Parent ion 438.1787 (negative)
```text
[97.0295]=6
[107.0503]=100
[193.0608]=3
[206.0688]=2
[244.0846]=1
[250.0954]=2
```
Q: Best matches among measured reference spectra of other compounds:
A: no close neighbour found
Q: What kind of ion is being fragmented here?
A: [M-H]-
Q: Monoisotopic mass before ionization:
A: 439.1856
Q: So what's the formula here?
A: C22H25N5O5
Q: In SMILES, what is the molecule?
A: Cc1ccccc1OCC(O)Cn1c(NCc2ccco2)nc2c1c(=O)n(C)c(=O)n2C
Q: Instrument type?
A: Orbitrap ID-X
Q: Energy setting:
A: 60% (normalized)
